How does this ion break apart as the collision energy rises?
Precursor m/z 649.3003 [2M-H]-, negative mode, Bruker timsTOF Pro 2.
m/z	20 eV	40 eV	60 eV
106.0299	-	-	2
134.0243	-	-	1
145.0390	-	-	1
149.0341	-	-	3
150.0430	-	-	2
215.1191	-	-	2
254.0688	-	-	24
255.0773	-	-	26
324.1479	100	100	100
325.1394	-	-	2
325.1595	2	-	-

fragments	324.1479 C17H18N5O2-; 254.0688 C12H8N5O2-
formula	C17H19N5O2
smiles	O=c1nc(NCc2ccc(OC3CCCC3)cc2)[nH]c2[nH]ncc12
name	6-({[4-(cyclopentyloxy)phenyl]methyl}amino)-1H,4H,7H-pyrazolo[3,4-d]pyrimidin-4-one
